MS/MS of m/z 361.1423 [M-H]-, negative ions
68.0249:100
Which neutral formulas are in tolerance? C21H21F3O2 (+0.6 ppm), C19H18N6O2 (+1.2 ppm), C14H21F3N6S (-1.3 ppm), C13H28FO8P (-2.8 ppm); 48 CHNOPSFCl formulas within 5 ppm. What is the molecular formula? C19H18N6O2. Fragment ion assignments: 68.0249 C2H2N3-. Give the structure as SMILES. NC(=O)N1CCc2cc(NC(=O)c3ccccc3Cn3cncn3)ccc21. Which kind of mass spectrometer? Orbitrap ID-X. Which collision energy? NCE 30.
